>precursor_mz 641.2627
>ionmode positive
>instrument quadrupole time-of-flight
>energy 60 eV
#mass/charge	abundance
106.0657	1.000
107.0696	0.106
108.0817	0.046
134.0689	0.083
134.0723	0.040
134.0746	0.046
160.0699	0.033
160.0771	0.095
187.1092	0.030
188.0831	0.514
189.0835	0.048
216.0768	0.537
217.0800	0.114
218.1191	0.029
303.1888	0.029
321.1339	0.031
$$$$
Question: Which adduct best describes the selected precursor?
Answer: [2M+H]+
Question: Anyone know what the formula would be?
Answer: C18H16N4O2
Question: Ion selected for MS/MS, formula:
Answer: C36H33N8O4+
Question: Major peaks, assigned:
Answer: 216.0768 C11H10N3O2+; 188.0831 C10H10N3O+; 160.0771 C10H10NO+; 134.0723 C7H8N3+; 108.0817 C7H10N+; 106.0657 C7H8N+
Question: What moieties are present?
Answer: amide; lactam; benzene ring; pyrazole
Question: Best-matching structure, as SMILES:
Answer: O=C(Nc1ccc2c[nH]nc2c1)C1CC(=O)N(c2ccccc2)C1
Question: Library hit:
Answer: N-(2H-indazol-6-yl)-5-oxo-1-phenylpyrrolidine-3-carboxamide
